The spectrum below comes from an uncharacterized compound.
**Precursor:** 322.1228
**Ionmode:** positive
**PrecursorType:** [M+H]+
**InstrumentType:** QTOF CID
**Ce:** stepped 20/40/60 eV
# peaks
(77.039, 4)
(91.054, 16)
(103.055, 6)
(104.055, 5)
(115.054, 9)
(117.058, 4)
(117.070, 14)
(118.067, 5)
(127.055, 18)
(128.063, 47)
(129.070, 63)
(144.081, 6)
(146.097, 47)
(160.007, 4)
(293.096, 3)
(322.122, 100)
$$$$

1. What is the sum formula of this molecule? C15H19N3O3S
2. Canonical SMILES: Cc1noc(C)c1S(=O)(=O)NC1CNCC1c1ccccc1
